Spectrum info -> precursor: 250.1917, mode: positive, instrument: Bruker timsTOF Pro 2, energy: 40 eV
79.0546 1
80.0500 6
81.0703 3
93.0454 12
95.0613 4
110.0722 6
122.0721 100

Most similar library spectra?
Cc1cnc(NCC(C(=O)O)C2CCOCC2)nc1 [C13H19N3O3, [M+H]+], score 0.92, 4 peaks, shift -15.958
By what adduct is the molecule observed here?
[M+H]+
State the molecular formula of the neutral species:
C14H23N3O
Assign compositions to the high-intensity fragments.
122.0721 C6H8N3+; 110.0722 C5H8N3+; 95.0613 C5H7N2+; 93.0454 C5H5N2+; 81.0703 C6H9+; 80.0500 C5H6N+
Present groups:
pyrimidine
Structure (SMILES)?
Cc1ccnc(NCC2CCOC2C(C)(C)C)n1
